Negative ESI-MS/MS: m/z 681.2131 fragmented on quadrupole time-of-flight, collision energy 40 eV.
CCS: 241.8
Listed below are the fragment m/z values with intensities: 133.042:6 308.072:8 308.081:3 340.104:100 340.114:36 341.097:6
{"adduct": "[2M-H]-", "formula": "C14H14F3N5O2", "smiles": "n1nc(C2CN(C(=O)c3ccncc3C(F)(F)F)CC2OC)c[nH]1", "name": "4-[(3S,4S)-3-methoxy-4-(1H-1,2,3-triazol-4-yl)pyrrolidine-1-carbonyl]-3-(trifluoromethyl)pyridine"}
